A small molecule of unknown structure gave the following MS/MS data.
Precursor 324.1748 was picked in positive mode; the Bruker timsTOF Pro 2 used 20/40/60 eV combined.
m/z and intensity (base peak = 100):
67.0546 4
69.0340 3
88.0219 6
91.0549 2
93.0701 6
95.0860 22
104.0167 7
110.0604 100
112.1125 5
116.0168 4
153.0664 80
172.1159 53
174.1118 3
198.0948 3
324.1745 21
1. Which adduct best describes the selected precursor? [M+H]+
2. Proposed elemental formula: C16H25N3O2S
3. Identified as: N-[(4,5-dimethyl-1,3-oxazol-2-yl)methyl]-1-thia-4-azaspiro[5.5]undecane-4-carboxamide
4. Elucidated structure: Cc1nc(CNC(=O)N2CCSC3(CCCCC3)C2)oc1C
